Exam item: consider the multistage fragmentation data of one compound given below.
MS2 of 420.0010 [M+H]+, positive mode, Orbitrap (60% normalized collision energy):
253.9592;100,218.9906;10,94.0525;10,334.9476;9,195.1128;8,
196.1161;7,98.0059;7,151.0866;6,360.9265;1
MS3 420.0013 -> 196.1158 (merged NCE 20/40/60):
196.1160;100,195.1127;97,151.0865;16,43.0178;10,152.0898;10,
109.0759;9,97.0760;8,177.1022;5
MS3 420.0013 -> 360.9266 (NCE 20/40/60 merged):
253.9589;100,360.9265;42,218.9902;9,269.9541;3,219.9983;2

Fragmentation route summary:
C15H16Cl2N3O3S2+ -(C3H9N)-> C12H7Cl2N2O3S2+
1. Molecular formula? C15H15Cl2N3O3S2
2. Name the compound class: Organosulfur compounds > Thioethers > Aryl thioethers
3. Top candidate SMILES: CCCNC(=O)NS(=O)(=O)c1cnccc1Sc1ccc(Cl)c(Cl)c1
